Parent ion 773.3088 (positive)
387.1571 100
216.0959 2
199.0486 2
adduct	[2M+H]+
formula	C21H18N6O2
fragments	387.1571 C21H19N6O2+
smiles	Cc1nnc(-c2cccc(NC(=O)c3ccc(=O)n(-c4ccccc4)n3)c2)n1C
name	N-[3-(4,5-dimethyl-4H-1,2,4-triazol-3-yl)phenyl]-6-oxo-1-phenyl-1,6-dihydropyridazine-3-carboxamide
instrument	Bruker timsTOF Pro 2
collision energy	20/40/60 eV combined
ccs	278.3
